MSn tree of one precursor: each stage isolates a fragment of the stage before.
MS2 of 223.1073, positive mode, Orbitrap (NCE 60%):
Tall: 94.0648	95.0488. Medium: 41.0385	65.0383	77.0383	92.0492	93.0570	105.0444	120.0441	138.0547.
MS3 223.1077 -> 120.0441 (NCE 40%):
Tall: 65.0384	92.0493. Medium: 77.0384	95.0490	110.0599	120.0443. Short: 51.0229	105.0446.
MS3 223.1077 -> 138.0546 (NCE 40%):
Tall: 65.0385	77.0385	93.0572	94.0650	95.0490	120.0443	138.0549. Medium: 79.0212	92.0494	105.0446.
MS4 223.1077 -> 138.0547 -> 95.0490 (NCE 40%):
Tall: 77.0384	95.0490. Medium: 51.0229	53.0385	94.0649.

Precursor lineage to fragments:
C11H15N2O3+ -(C4H9NO2)-> C7H6NO+
C11H15N2O3+ -(C4H7NO)-> C7H8NO2+ -(CHNO)-> C6H7O+
1. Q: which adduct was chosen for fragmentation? [M+H]+
2. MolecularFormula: C11H14N2O3
3. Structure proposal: CC(C)NC(=O)Nc1ccc(C(=O)O)cc1
